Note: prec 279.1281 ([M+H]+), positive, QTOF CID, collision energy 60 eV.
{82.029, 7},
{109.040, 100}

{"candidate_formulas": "C14H24Cl2O (+1.4 ppm), C13H18N4OS (+2.5 ppm), C18H15FN2 (-4.0 ppm), C14H19N2O2P (+8.7 ppm); 21 CHNOPSFCl formulas within 10 ppm", "formula": "C13H18N4OS", "rdbe": "7", "smiles": "Cc1nn(C(C)C)cc1C(=O)N(C)Cc1nccs1"}
